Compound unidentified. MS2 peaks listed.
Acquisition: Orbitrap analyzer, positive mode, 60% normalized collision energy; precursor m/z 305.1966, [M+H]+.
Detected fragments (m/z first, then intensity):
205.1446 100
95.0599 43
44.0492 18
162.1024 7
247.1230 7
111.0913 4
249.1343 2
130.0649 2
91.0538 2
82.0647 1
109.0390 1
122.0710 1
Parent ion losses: C5H8O2 (C5H8O2 (Boc group as isobutene + CO2)) to 205.1446. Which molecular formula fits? C16H24N4O2. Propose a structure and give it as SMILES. Cc1cc(N2CC3CN(C(=O)OC(C)(C)C)CC3C2)ncn1.
